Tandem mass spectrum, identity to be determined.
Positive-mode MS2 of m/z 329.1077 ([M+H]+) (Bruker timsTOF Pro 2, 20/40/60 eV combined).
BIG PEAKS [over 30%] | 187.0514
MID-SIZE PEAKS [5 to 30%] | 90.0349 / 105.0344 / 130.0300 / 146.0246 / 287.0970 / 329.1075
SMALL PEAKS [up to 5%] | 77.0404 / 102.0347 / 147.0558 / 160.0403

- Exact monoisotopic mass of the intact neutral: 328.0994
- What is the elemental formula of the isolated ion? C16H17N4O2S+
- Which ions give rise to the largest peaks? 187.0514 C10H7N2O2+; 130.0300 C8H4NO+; 90.0349 C6H4N+
- What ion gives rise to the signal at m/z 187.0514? C10H7N2O2+
- Going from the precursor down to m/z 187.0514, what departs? C6H10N2S
- What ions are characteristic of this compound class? 105.0344 = benzoyl
- Composition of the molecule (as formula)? C16H16N4O2S
- RDBE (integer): 11
- What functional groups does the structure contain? amide; benzene ring; thiazole
- In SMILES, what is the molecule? CCCc1csc(NC(=O)c2ccccc2-c2nnc(C)o2)n1
